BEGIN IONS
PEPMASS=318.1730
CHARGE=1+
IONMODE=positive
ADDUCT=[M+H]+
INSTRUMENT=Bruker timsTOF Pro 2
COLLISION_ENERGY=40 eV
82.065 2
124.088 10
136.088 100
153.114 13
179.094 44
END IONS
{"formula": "C16H20FN5O", "fragments": "179.094 C8H11N4O+", "groups": "urea, benzene ring, aryl fluoride", "smiles": "O=C(NCCc1cccc(F)c1)NCc1nnc2n1CCCC2"}
